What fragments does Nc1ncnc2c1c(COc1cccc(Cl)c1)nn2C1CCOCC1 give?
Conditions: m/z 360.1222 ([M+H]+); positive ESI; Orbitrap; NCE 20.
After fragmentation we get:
[
360.122=100
232.120=37
202.109=5
149.070=4
233.127=4
]
